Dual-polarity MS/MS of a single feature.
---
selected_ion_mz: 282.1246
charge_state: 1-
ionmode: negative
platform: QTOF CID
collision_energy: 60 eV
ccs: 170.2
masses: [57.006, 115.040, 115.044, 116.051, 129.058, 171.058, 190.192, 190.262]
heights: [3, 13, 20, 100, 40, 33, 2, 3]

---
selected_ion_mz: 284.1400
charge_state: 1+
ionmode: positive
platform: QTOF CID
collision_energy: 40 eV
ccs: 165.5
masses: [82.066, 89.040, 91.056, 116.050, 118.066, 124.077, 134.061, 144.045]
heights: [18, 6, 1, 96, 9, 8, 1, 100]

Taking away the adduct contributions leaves 283.1319 from 282.1246 as [M-H]-; 283.1327 from 284.1400 as [M+H]+.
{"formula": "C16H17N3O2", "fragments": "from the [M+H]+ precursor, 144.045 C9H6NO+; 124.077 C7H10NO+; 118.066 C8H8N+; 116.050 C8H6N+; 82.066 C5H8N+", "smiles": "c12cccc(C(=O)NCCc3c(C)noc3C)c1cc[nH]2"}
